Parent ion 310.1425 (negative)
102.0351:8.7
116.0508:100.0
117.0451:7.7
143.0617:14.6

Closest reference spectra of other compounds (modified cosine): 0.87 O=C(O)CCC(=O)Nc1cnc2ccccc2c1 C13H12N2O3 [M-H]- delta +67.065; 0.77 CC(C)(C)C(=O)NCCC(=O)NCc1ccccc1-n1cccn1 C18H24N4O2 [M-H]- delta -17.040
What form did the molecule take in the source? [M-H]-
What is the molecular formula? C15H17N7O
SMILES: Cn1ncnc1CNC(=O)NCc1ccccc1-n1cccn1
Instrument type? Bruker timsTOF Pro 2
Which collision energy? 60 eV
Collision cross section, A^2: 173.4
